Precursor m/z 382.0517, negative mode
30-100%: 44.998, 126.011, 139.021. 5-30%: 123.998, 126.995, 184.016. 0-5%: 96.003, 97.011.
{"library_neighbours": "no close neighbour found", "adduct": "[M+HCOO]-", "candidate_formulas": "C8H20ClN3O5S2 (+0.6 ppm), C16H16ClNO3S (-1.3 ppm), C15H5F2N7O (+3.4 ppm); 49 CHNOPSFCl formulas within 5 ppm", "formula": "C16H16ClNO3S", "precursor_ion": "C17H17ClNO5S-", "smiles": "s1c(CCNC(=O)COc2ccc(Cl)cc2)ccc1C(C)=O", "instrument": "Orbitrap ID-X", "collision_energy": "NCE 60%"}
